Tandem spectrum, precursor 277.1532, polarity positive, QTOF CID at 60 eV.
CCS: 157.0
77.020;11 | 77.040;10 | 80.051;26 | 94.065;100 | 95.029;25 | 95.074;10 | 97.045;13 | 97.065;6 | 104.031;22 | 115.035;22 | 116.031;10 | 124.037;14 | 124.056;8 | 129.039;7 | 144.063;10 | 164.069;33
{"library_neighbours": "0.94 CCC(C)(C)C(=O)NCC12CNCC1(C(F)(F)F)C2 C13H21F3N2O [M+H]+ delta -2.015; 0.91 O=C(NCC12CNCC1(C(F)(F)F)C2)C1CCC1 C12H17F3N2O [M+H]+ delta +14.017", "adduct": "[M+H]+", "candidate_formulas": "C8H17FN8O2 (+0.3 ppm), C13H19F3N2O (+3.5 ppm), C11H16N8O (+4.4 ppm), C13H22F2N2S (-4.5 ppm), C16H18F2N2 (+7.7 ppm); 15 CHNOPSFCl formulas within 10 ppm", "formula": "C13H19F3N2O", "precursor_ion": "C13H20F3N2O+", "fragments": "164.069 C7H9F3N+; 104.031 C4H4F2N+; 94.065 C6H8N+", "smiles": "CCC1(C(=O)NCC23CNCC2(C(F)(F)F)C3)CC1", "name": "rac-1-ethyl-N-{[(1R,5S)-5-(trifluoromethyl)-3-azabicyclo[3.1.0]hexan-1-yl]methyl}cyclopropane-1-carboxamide"}
